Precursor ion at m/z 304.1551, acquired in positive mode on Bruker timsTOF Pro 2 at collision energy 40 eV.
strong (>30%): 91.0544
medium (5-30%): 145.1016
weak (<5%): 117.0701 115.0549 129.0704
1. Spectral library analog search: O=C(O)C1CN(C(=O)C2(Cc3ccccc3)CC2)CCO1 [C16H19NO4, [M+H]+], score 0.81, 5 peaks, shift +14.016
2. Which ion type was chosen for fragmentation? [M+H]+
3. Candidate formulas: C14H22FNO5 (-1.2 ppm), C17H21NO4 (+2.5 ppm), C15H23F2NOS (+3.2 ppm), C15H26FNS2 (-4.1 ppm), C10H18FN7O3 (+7.6 ppm); 23 CHNOPSFCl formulas within 10 ppm
4. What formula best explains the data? C17H21NO4
5. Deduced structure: c1ccccc1CC1(C(=O)N2CCOC(C(=O)O)C2)CCC1
